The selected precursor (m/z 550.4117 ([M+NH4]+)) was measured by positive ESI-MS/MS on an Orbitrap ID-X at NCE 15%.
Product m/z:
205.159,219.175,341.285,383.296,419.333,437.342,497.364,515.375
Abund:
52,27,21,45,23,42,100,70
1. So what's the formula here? C32H52O6
2. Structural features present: ester; ketone; alcohol; steroid-type tetracycle
3. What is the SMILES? CC(=O)OC(C(O)CC(C)C1=C2CC(O)C3C4(C)CCC(=O)C(C)(C)C4CCC3(C)C2(C)CC1)C(C)(C)O
4. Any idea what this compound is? alisol A 24-acetate
